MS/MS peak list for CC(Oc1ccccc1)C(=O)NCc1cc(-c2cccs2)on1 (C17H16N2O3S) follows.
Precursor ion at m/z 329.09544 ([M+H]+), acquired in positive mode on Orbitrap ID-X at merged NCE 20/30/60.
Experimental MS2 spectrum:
56.04928 / 27 [C3H6N+]
77.03829 / 10 [C6H5+]
91.05387 / 10 [C7H7+]
93.06954 / 35 [C7H9+]
95.04878 / 28 [C6H7O+]
103.05388 / 7 [C8H7+]
105.04441 / 12 [C6H5N2+]
110.98959 / 8
121.06447 / 100 [C8H9O+]
181.04293 / 19 [C8H9N2OS+]
207.05878 / 81 [C10H11N2OS+]
329.09544 / 14 [C17H17N2O3S+]
